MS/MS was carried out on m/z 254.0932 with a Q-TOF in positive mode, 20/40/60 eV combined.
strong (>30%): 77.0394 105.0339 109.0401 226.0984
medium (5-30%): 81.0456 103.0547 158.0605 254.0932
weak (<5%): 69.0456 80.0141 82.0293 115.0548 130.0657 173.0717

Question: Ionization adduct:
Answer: [M+H]+
Question: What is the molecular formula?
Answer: C14H11N3O2
Question: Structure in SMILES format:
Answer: O=c1cccnn1Cc1cc(-c2ccccc2)on1
